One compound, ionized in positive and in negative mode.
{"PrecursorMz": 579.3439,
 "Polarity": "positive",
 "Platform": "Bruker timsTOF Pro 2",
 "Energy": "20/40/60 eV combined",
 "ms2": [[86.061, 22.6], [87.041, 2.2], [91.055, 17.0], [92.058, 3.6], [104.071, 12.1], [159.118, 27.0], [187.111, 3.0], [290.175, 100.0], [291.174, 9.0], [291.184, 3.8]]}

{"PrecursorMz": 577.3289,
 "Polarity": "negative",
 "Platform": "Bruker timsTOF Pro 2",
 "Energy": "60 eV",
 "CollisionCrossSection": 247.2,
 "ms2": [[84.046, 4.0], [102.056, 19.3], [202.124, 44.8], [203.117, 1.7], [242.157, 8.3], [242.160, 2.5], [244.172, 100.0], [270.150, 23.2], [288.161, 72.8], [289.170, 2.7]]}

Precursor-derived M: 289.1683 from 579.3439 as [2M+H]+, 289.1681 from 577.3289 as [2M-H]-.
FORMULA	C17H23NO3
FRAGMENTS	from the [2M-H]- precursor, 288.161 C17H22NO3-; 270.150 C17H20NO2-; 244.172 C16H22NO-; 202.124 C13H16NO-; 102.056 C4H8NO2-
SMILES	O=C(O)CCCNC(=O)C1CCC(c2ccccc2)CC1
